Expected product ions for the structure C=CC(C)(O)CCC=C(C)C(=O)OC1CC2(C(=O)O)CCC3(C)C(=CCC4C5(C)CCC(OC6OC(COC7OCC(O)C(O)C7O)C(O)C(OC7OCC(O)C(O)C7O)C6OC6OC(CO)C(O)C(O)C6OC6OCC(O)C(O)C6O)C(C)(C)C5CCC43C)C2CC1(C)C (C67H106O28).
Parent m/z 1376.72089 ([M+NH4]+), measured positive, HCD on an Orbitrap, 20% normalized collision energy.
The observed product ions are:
97.02832	36
115.03886	34
167.10721	16
191.17982	18
211.06038	24
229.07085	30
259.08102	22
265.09168	63
295.10278	100
437.34219	48
